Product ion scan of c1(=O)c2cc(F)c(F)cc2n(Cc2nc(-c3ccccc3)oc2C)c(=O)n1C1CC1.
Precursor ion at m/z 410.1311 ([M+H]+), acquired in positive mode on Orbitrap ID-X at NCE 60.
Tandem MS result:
104.049 (100), 172.076 (59, C11H10NO+), 69.033 (8), 43.018 (7)
